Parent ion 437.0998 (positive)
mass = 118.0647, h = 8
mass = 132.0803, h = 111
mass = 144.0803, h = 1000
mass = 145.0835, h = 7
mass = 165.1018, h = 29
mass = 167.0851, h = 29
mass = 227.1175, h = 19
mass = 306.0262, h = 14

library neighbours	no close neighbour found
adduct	[M+H]+
formula	C20H21FN2O4S2
smiles	O=S1(=O)CC(NCCc2c[nH]c3ccccc23)C(S(=O)(=O)c2ccc(F)cc2)C1
instrument	Orbitrap ID-X
collision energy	30% (normalized)
